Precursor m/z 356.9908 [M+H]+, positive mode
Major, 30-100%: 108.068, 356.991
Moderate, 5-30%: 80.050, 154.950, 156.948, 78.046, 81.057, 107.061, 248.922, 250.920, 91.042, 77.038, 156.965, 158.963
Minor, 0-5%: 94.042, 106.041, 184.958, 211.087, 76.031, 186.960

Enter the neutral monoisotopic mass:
355.9830
Elemental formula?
C13H13BrN2O3S
Write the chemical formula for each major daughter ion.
248.922 C7H6BrO3S+; 154.950 C6H4Br+; 108.068 C6H8N2+; 107.061 C6H7N2+; 91.042 C6H5N+; 80.050 C5H6N+; 78.046 C6H6+; 77.038 C6H5+
Proposed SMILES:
COc1ccc(Br)cc1S(=O)(=O)Nc1ncccc1C
Name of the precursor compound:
5-bromo-2-methoxy-N-(3-methylpyridin-2-yl)benzene-1-sulfonamide
Instrument:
Bruker timsTOF Pro 2
Energy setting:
20/40/60 eV combined
CCS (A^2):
167.9
